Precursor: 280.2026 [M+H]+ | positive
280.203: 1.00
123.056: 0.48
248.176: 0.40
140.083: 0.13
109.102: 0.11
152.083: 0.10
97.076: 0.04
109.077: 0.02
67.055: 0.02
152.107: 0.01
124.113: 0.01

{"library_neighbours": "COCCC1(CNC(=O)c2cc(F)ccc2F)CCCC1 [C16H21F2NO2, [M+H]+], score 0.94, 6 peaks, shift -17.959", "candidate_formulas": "C12H26FN3O3 (-1.8 ppm), C15H25N3O2 (+2.3 ppm), C13H30NO3P (-3.6 ppm), C10H26ClN7 (+5.4 ppm), C8H22FN9O (+7.8 ppm); 8 CHNOPSFCl formulas within 10 ppm", "formula": "C15H25N3O2", "fragments": "248.176 C14H22N3O+; 152.083 C7H10N3O+; 140.083 C6H10N3O+; 123.056 C6H7N2O+; 109.102 C8H13+", "neutral_losses": "CH4O (methanol) to 248.176", "smiles": "COCCC1(CNC(=O)c2cc(C)nn2C)CCCC1", "instrument": "Bruker timsTOF Pro 2", "collision_energy": "20 eV", "ccs": "171.3"}
